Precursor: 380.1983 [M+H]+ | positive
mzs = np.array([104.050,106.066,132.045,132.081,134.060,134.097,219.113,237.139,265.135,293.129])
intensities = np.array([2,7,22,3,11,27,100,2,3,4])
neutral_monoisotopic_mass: 379.1896. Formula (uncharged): C22H25N3O3. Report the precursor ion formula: C22H26N3O3+. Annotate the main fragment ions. 219.113 C12H15N2O2+, 134.097 C9H12N+, 134.060 C8H8NO+, 132.045 C8H6NO+, 106.066 C7H8N+. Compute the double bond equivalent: 12. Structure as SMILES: CC1Cc2ccccc2N1C(=O)CNc1cccc(C(=O)N2CCOCC2)c1. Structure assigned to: 1-(2-methyl-2,3-dihydro-1H-indol-1-yl)-2-{[3-(morpholine-4-carbonyl)phenyl]amino}ethan-1-one. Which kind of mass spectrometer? Bruker timsTOF Pro 2. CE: 40 eV. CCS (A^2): 192.5.
